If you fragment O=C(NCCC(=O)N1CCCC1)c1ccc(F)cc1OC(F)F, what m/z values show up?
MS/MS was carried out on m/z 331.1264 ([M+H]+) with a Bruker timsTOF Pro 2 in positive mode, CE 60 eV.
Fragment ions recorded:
Intense [> 30 %]	113.0200 [C6H3F2+],139.0196,189.0163 [C8H4F3O2+]
Moderate [5–30 %]	72.0808 [C4H10N+],83.0291 [C5H4F+],98.0604 [C5H8NO+],111.0240 [C6H4FO+],126.0922 [C7H12NO+],141.0152 [C7H3F2O+]
CCS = 172.3
